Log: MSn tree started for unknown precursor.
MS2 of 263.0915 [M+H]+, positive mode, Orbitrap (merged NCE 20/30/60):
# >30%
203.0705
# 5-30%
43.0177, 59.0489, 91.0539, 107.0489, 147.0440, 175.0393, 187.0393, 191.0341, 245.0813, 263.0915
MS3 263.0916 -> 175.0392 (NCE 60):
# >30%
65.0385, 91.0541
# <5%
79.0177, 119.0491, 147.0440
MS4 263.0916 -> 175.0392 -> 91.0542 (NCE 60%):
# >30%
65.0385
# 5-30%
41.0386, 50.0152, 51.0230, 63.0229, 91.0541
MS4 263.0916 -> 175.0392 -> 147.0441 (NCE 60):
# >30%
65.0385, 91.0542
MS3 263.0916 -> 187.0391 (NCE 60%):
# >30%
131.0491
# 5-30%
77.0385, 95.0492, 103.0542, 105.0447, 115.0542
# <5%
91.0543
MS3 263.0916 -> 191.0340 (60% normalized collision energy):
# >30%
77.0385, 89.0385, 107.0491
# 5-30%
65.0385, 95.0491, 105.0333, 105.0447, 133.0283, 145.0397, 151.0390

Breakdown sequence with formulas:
C14H15O5+ -(C4H8O2)-> C10H7O3+ -(CO)-> C9H7O2+
C14H15O5+ -(C3H8O2)-> C11H7O3+
C14H15O5+ -(C4H8O)-> C10H7O4+
Q: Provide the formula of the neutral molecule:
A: C14H14O5
Q: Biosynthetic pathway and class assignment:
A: Shikimates and Phenylpropanoids; Coumarins
Q: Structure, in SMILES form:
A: o1c(=O)ccc2ccc3c(c12)C(O)C(O)C(C)(C)O3
Q: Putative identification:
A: Khellactone
